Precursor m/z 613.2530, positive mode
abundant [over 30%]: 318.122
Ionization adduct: [2M+Na]+. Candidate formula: C17H17N3O2. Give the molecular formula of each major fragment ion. 318.122 C17H17N3NaO2+. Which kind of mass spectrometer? Bruker timsTOF Pro 2. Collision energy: 40 eV. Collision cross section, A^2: 257.1.
